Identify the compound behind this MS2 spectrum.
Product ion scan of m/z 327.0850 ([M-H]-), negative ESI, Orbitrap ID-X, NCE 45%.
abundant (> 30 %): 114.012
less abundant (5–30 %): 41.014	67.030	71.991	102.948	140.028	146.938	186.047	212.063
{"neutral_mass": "328.0918", "precursor_ion": "C12H13F2N6OS-", "fragments": "114.012 C3H4N3S-; 67.030 C3H3N2-", "formula": "C12H14F2N6OS", "rdbe": "8", "groups": "aniline nitrogen; piperazine; pyrimidine", "smiles": "c1(C(F)F)cc(=O)[nH]c(N2CCN(c3nc(C)ns3)CC2)n1", "name": "6-(difluoromethyl)-2-[4-(3-methyl-1,2,4-thiadiazol-5-yl)piperazin-1-yl]-3,4-dihydropyrimidin-4-one"}
